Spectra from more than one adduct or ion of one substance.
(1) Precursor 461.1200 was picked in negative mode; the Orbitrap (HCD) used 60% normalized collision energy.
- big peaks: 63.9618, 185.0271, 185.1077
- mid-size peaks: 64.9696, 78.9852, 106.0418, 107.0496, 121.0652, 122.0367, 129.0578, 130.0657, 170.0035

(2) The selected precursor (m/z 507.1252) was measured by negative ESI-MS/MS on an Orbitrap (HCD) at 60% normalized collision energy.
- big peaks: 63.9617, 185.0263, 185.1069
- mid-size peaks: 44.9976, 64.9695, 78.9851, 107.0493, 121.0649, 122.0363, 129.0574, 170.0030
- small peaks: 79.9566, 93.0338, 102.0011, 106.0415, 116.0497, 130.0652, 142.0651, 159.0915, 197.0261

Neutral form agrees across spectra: 462.1273 from 461.1200 as [M-H]-; 462.1270 from 507.1252 as [M+HCOO]-.
1. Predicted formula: C22H26N2O5S2
2. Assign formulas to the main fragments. from the [M+HCOO]- precursor, 185.1069 C12H13N2-; 185.0263 C8H9O3S-; 129.0574 C9H7N-; 64.9695 HO2S-; 63.9617 O2S-
3. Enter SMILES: COc1ccc(S(=O)(=O)C2CS(=O)(=O)CC2NCCc2c[nH]c3ccccc23)cc1C
